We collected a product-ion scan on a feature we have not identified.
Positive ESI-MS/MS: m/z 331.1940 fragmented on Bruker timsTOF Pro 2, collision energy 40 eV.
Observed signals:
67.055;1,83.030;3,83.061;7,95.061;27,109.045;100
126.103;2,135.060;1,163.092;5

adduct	[M+H]+
formula	C18H23FN4O
smiles	CN(Cc1cnn(C)c1)C(=O)NC(c1ccc(F)cc1)C1CCC1
